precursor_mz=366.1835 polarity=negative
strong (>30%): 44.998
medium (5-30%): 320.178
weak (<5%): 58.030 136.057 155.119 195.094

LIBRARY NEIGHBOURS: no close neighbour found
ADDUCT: [M+HCOO]-
CANDIDATE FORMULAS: C17H24FN3O2 (+0.1 ppm), C14H25F2N3O3 (-3.4 ppm), C12H24F5N3O (+4.2 ppm); 9 CHNOPSFCl formulas within 5 ppm
FORMULA: C17H24FN3O2
FRAGMENTS: 320.178 C17H23FN3O2-
SMILES: CC(=O)N1CCC(CN(C)C(=O)NCc2ccc(F)c(C)c2)C1
INSTRUMENT: Orbitrap ID-X, MSn scans merged into one pseudo-MS2
COLLISION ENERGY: NCE 15/20/40/60 merged
